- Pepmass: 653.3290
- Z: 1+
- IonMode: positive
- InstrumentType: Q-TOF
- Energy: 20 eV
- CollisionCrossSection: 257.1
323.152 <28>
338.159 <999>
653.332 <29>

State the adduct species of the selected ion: [2M+Na]+. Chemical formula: C16H21N5O2. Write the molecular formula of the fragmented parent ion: C32H42N10NaO4+.
